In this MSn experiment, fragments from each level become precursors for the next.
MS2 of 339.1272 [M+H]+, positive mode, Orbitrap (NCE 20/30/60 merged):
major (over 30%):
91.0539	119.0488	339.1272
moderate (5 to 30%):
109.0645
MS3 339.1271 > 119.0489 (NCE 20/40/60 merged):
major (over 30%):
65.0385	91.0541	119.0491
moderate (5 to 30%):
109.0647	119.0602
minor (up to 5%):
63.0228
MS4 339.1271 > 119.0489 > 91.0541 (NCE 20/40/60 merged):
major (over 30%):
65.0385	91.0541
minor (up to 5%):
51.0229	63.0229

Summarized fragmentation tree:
C18H19N4OS+ -(C10H12N4S)-> C8H7O+ -(CO)-> C7H7+
Formula	C18H18N4OS
Name	2-methyl-N'-(5,6,7,8-tetrahydro[1]benzothieno[2,3-d]pyrimidin-4-yl)benzohydrazide
Smiles	c12ncnc(NNC(=O)c3ccccc3C)c1c1c(s2)CCCC1
